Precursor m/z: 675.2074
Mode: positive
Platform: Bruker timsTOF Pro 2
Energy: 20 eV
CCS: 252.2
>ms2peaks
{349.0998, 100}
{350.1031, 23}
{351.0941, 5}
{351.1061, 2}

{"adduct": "[2M+Na]+", "neutral_mass": "326.1100", "formula": "C15H19FN2O3S"}
